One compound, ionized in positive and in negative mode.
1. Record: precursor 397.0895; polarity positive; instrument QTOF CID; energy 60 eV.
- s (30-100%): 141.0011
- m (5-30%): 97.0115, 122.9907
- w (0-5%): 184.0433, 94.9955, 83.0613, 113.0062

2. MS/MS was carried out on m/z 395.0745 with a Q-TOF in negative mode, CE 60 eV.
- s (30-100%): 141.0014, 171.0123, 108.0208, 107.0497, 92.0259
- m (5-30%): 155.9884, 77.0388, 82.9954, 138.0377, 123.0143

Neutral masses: 396.0822 from 397.0895 as [M+H]+; 396.0818 from 395.0745 as [M-H]-.
1. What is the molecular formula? C17H20N2O5S2
2. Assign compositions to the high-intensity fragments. from the [M+H]+ precursor, 184.0433 C8H10NO2S+; 141.0011 C6H5O2S+; 122.9907 C6H3OS+; 97.0115 C5H5S+
3. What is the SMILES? COc1ccc(S(=O)(=O)N2CCN(Cc3csc(C(=O)O)c3)CC2)cc1
